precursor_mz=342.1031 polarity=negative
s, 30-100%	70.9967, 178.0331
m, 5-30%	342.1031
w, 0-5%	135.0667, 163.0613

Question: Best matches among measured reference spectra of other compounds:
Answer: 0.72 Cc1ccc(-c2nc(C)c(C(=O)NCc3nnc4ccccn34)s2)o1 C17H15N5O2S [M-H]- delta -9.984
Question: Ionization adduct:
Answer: [M-H]-
Question: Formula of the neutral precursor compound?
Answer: C16H17N5O2S
Question: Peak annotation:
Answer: 178.0331 C9H8NOS-
Question: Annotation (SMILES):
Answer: s1c(-c2ccc(C)o2)nc(C)c1C(=O)NCc1nnc2n1CCC2
Question: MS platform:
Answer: Bruker timsTOF Pro 2
Question: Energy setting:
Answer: stepped 20/40/60 eV
Question: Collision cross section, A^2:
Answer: 190.1
